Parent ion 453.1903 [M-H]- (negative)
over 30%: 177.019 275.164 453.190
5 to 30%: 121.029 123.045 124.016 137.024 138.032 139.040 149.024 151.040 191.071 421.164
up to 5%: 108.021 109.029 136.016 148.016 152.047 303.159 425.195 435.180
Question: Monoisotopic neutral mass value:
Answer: 454.1992
Question: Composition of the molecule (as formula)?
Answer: C26H30O7
Question: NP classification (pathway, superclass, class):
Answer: Shikimates and Phenylpropanoids > Flavonoids
Question: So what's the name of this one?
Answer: Kushenol I
Question: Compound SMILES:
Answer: O=C1c2c(OC)cc(O)c(CC(CC=C(C)C)C(=C)C)c2OC(c2ccc(O)cc2O)C1O
Question: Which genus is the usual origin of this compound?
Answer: Sophora
Question: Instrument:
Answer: Orbitrap ID-X
Question: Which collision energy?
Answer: merged NCE 20/30/60
